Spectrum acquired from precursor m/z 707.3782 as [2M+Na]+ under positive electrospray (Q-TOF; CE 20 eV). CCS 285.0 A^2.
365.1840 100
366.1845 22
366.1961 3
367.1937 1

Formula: C20H26N2O3
